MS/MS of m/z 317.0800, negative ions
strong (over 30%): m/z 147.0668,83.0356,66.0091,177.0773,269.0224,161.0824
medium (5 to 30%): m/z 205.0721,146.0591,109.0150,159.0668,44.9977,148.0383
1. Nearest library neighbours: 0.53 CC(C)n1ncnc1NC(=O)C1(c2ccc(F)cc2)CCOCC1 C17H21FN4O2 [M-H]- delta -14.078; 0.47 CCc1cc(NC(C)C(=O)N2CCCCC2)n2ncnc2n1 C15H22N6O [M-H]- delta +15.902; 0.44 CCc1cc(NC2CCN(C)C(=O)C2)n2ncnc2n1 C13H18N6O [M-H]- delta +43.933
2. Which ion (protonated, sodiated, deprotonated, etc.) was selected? [M-H]-
3. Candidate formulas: C13H11FN6O3 (-1.2 ppm), C15H14F4O3 (-2.0 ppm), C8H20ClFN6S2 (+2.9 ppm), C15H15ClN4O2 (-3.4 ppm), C13H14ClF3N4 (+4.3 ppm); 38 CHNOPSFCl formulas within 5 ppm
4. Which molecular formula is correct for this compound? C15H15ClN4O2
5. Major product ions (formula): 269.0224 C13H6ClN4O-; 205.0721 C9H9N4O2-; 177.0773 C8H9N4O-; 161.0824 C8H9N4-; 147.0668 C7H7N4-; 146.0591 C7H6N4-; 83.0356 C2H3N4-; 66.0091 C2N3-
6. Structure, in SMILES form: CCC1=C(C(=O)OC)C(c2ccccc2Cl)N2NC=NC2=N1
7. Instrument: Orbitrap ID-X
8. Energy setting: NCE 60
